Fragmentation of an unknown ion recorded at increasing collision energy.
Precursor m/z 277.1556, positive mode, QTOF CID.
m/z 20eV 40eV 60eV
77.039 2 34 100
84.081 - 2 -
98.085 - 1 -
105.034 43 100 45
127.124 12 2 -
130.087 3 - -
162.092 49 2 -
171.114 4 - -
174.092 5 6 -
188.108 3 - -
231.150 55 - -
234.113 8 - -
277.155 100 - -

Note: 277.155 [C15H21N2O3+] is the top peak at low CE, replaced by 77.039 [C6H5+] once the energy is high.
{"adduct": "[M+H]+", "fragments": "231.150 C14H19N2O+, 162.092 C10H12NO+, 127.124 C7H15N2+, 105.034 C7H5O+, 77.039 C6H5+", "formula": "C15H20N2O3", "smiles": "CC(C(=O)O)N1CCCN(C(=O)c2ccccc2)CC1", "name": "2-(4-benzoyl-1,4-diazepan-1-yl)propanoic acid"}
